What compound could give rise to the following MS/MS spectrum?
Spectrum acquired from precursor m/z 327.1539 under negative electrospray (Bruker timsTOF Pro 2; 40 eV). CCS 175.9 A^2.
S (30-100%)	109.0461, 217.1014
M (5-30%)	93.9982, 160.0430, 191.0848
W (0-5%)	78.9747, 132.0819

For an [M-H]- ion, the uncharged species has mass 327.1539 + 1.0073 = 328.1612 Da.
43 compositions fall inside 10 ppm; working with C16H25FN2O2S (-2.7 ppm; RDBE 5).
Sub-formulas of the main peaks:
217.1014 C9H17N2O2S-, loss of C7H7F
191.0848 C7H15N2O2S-, loss of C9H9F
160.0430 C6H10NO2S-, loss of C10H14FN
132.0819 C9H10N-, loss of C7H14FNO2S
109.0461 C7H6F-, loss of C9H18N2O2S
93.9982 CH4NO2S-, loss of C15H20FN
Everything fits N-[2-({[1-(2-fluorophenyl)propan-2-yl]amino}methyl)cyclopentyl]methanesulfonamide, C16H25FN2O2S, SMILES CC(Cc1ccccc1F)NCC1CCCC1NS(C)(=O)=O.
